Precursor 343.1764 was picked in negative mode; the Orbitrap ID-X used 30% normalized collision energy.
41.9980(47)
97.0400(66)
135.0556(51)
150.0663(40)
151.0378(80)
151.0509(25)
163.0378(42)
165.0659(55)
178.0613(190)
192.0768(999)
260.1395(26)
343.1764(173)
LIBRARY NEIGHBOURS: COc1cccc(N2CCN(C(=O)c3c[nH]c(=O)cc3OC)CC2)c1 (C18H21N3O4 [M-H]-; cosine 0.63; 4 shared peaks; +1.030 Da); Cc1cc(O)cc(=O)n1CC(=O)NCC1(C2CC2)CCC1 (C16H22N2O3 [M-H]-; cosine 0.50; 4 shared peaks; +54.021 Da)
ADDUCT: [M-H]-
NEUTRAL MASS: 344.1848
FORMULA: C18H24N4O3
FRAGMENTS: 192.0768 C9H10N3O2-; 178.0613 C8H8N3O2-; 163.0378 C7H5N3O2-; 151.0378 C6H5N3O2-; 41.9980 CNO-
SMILES: CCc1noc2nc(C)n(CC(=O)NCCC3=CCCCC3)c(=O)c12
